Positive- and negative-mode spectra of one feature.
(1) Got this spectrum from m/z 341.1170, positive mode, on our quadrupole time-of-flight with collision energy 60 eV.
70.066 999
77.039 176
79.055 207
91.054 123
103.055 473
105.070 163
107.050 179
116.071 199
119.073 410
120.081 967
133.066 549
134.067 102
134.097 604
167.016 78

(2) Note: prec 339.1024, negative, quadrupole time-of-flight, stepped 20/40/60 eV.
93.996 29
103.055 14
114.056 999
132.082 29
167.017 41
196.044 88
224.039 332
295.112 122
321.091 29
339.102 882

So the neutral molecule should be 340.1097 from 341.1170 as [M+H]+; 340.1097 from 339.1024 as [M-H]-.
Formula	C15H20N2O5S
Fragments	from the [M-H]- precursor, 295.112 C14H19N2O3S-, 224.039 C10H10NO3S-, 196.044 C9H10NO2S-, 167.017 C8H7O2S-, 114.056 C5H8NO2-
Smiles	CNS(=O)(=O)c1ccc(CCC(=O)N2CCCC2C(=O)O)cc1
